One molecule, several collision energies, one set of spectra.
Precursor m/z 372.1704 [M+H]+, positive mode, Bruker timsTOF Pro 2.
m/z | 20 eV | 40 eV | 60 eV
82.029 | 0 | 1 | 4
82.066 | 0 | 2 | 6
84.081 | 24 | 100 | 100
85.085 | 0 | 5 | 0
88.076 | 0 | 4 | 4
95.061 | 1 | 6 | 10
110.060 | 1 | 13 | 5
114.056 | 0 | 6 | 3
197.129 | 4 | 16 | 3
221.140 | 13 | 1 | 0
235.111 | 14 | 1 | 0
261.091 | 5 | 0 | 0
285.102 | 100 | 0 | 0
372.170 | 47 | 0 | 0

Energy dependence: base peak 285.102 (C11H17N4O3S+) at low CE -> 84.081 (C5H10N+) at high CE.
1. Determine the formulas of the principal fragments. 285.102 C11H17N4O3S+, 235.111 C9H19N2O3S+, 221.140 C11H17N4O+, 110.060 C6H8NO+, 95.061 C5H7N2+, 84.081 C5H10N+
2. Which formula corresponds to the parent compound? C15H25N5O4S
3. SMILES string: O=C(NCCc1cn[nH]c1)N1CCCC(S(=O)(=O)N2CCOCC2)C1
